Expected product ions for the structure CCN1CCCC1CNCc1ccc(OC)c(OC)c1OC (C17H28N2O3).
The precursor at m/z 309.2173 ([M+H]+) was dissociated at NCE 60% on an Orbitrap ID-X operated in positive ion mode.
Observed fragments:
above 30% of base peak: 166.063
5-30%: 91.054, 112.112, 136.052, 151.039, 165.055, 181.086
below 5%: 84.081, 123.080, 135.044
